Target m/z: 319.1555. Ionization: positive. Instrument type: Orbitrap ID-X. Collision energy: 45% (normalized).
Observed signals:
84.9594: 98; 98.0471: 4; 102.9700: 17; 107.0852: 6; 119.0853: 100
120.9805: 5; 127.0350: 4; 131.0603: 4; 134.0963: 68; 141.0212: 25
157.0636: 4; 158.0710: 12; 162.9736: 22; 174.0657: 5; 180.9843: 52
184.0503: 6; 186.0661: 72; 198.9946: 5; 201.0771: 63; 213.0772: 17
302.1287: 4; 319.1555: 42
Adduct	[M+H]+
Neutral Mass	318.1481
Precursor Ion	C19H19N4O+
Formula	C19H18N4O
Smiles	Cc1ccc(CNC(=O)c2ccc(-c3cncnc3)nc2)cc1C
Name	N-[(3,4-DIMETHYLPHENYL)METHYL]-6-(PYRIMIDIN-5-YL)PYRIDINE-3-CARBOXAMIDE
